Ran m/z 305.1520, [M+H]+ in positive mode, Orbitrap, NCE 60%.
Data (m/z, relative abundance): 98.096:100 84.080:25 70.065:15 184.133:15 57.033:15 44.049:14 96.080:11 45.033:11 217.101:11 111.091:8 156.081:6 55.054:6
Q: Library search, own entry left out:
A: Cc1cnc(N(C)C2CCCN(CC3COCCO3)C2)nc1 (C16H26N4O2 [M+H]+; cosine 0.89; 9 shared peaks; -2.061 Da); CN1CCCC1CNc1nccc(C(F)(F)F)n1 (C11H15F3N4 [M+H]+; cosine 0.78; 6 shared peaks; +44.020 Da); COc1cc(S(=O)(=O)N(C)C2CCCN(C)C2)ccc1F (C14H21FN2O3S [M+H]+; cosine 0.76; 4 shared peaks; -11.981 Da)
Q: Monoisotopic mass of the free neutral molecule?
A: 304.1457
Q: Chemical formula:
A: C13H24N2O4S
Q: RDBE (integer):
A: 3
Q: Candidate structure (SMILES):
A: O=S(=O)(NC1CCCN(CC2COCCO2)C1)C1CC1
